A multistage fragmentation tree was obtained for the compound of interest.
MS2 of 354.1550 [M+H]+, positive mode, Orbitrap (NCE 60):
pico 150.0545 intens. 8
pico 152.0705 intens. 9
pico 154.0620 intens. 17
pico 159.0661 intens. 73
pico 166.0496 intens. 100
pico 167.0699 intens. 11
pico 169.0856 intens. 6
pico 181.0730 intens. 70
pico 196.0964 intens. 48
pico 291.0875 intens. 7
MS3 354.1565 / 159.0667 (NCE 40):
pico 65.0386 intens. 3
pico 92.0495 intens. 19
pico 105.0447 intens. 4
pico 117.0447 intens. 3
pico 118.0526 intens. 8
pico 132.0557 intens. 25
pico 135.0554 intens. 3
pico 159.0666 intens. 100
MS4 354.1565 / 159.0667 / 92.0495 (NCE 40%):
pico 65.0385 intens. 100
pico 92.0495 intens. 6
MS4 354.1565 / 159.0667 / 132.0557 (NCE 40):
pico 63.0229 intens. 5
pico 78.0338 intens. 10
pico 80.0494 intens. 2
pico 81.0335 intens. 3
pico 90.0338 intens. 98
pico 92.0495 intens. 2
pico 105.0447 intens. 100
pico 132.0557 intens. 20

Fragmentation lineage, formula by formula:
C18H20N5O3+, minus C10H13NO3 gives C8H7N4+, minus CHN gives C7H6N3+
formula	C18H19N5O3
smiles	COc1cc(OC)c(C2N=C(N)Nc3nc4ccccc4n32)cc1OC
